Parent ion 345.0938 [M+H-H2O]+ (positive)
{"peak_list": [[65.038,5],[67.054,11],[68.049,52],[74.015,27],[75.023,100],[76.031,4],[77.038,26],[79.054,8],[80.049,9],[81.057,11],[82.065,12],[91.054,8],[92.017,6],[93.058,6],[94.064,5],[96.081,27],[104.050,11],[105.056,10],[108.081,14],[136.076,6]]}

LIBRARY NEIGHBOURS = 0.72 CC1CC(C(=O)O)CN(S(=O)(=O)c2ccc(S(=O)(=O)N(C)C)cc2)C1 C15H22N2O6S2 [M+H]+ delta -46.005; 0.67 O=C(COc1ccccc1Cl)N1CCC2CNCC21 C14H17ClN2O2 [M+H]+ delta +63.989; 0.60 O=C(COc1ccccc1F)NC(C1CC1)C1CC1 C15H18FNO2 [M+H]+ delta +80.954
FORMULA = C14H22N2O5S2
GROUPS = alcohol; sulfonamide; benzene ring
SMILES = CN(C)S(=O)(=O)c1ccc(S(=O)(=O)N(C)CC2(CO)CC2)cc1
NAME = N1-{[1-(hydroxymethyl)cyclopropyl]methyl}-N1,N4,N4-trimethylbenzene-1,4-disulfonamide
INSTRUMENT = Bruker timsTOF Pro 2
COLLISION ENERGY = 60 eV
CCS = 178.8
